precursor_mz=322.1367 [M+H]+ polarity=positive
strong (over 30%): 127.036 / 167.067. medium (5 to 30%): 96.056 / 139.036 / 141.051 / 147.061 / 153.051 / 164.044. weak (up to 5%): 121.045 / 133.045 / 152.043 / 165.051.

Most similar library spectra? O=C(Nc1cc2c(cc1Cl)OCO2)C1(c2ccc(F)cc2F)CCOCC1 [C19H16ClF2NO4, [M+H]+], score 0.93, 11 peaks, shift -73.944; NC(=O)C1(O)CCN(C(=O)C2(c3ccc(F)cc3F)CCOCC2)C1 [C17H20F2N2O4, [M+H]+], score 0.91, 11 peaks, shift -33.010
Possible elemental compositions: C11H15N9O3 (-1.1 ppm), C16H17F2N3O2 (+1.7 ppm), C19H19N3S (-1.7 ppm), C10H19N5O7 (+3.0 ppm), C8H21F2N5O4S (+3.7 ppm); 19 CHNOPSFCl formulas within 5 ppm
Anyone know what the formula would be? C16H17F2N3O2
Structure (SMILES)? Cn1cc(NC(=O)C2(c3ccc(F)cc3F)CCOCC2)cn1
MS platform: Orbitrap ID-X
Collision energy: NCE 60%
